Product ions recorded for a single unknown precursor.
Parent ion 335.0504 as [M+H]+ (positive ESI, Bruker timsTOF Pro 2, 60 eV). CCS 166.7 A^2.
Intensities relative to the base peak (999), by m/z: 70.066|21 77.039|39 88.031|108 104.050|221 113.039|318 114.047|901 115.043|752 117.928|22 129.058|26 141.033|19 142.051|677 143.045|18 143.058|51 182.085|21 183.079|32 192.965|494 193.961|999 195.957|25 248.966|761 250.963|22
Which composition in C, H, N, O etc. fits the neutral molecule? C14H15BrN4O. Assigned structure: NC1CCN(C(=O)c2[nH]nc(-c3ccccc3)c2Br)C1.
